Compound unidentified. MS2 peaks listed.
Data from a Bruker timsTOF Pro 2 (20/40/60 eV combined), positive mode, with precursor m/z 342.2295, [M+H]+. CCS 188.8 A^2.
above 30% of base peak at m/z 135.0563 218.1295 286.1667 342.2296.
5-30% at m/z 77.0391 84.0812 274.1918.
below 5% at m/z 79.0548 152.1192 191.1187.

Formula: C19H27N5O
Smiles: CC(C)(C)n1nc(C(=O)N2CCCC2Cn2cccn2)cc1C1CC1
Name: 1-tert-butyl-5-cyclopropyl-3-{2-[(1H-pyrazol-1-yl)methyl]pyrrolidine-1-carbonyl}-1H-pyrazole
